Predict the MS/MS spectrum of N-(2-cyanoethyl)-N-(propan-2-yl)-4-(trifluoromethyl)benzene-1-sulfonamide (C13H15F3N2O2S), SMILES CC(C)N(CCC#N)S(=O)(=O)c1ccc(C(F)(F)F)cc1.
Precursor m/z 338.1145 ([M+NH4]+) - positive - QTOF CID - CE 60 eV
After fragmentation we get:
(95.0300, 66)
(105.0695, 59)
(120.0365, 86)
(124.0541, 45)
(127.0340, 26)
(143.0325, 31)
(145.0267, 999) <C7H4F3+>
(149.0517, 67)
(150.0349, 102)
(154.0481, 38)
(155.0554, 95)
(173.0326, 62)
CCS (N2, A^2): 174.6
